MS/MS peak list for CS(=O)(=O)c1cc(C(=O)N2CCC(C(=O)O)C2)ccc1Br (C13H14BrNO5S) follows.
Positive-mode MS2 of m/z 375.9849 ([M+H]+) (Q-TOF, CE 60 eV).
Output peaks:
78.0464	55
97.0110	100
103.0180	79
108.0039	33
126.0140	39
153.9422	28
181.9365	75
186.9591	32
200.9014	42
215.9220	34
217.9224	58
260.9222	69
Collision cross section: 176.6
